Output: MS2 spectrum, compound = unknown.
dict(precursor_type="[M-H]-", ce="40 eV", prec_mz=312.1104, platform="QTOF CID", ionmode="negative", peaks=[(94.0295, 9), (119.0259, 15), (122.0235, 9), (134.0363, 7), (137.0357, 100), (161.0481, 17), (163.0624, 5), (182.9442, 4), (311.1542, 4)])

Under [M-H]-, neutral M equals 312.1104 + 1.0073 = 313.1177 Da.
The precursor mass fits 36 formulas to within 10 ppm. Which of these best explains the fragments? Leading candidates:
C15H15N5O3 +0.6 ppm, 95%
C12H16FN5O4 -3.1 ppm, 95%
C10H24ClN5S2 +4.8 ppm, 98%
Equal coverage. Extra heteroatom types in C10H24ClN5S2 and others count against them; C15H15N5O3 stands (+0.6 ppm, RDBE 11).
Identify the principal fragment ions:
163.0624 C7H7N4O-, loss of C8H7NO2
161.0481 C7H5N4O-, loss of C8H9NO2
137.0357 C6H5N2O2-, loss of C9H9N3O
134.0363 C6H4N3O-, loss of C9H10N2O2
122.0235 C6H4NO2-, loss of C9H10N4O
119.0259 C6H3N2O-, loss of C9H11N3O2
94.0295 C5H4NO-, loss of C10H10N4O2
Substructure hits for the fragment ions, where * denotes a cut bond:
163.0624 *NCc1nc(-c2ccco2)n[nH]1
161.0481 *NCc1nc(-c2ccco2)n[nH]1
137.0357 *NC(=O)c1ncccc1O*
134.0363 *c1nc(-c2ccco2)n[nH]1
ID: CCOc1cccnc1C(=O)NCc1nc(-c2ccco2)n[nH]1  FORMULA: C15H15N5O3
